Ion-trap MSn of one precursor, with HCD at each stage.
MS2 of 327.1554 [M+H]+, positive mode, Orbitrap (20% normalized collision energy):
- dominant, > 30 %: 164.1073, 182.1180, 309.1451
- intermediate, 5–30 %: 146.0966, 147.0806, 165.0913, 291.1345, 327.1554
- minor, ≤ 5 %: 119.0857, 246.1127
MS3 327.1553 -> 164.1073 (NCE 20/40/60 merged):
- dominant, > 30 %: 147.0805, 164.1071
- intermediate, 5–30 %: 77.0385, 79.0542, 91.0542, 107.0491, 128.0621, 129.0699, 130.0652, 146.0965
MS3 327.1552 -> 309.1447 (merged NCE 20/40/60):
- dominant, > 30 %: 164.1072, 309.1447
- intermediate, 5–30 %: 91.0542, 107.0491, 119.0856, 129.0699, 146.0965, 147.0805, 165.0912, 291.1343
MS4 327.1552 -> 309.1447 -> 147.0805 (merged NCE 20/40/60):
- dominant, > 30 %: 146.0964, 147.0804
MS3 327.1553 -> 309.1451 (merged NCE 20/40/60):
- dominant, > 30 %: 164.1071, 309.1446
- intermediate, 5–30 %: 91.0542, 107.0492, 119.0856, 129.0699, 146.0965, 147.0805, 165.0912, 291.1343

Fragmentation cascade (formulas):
C15H23N2O6+ -(C5H9NO5)-> C10H14NO+
C15H23N2O6+ -(H2O)-> C15H21N2O5+ -(C5H10N2O4)-> C10H11O+
FORMULA	C15H22N2O6
SMILES	CC(NC(=O)C(N)CC(O)C(=O)O)C(O)C12CC1CC=CC2=O
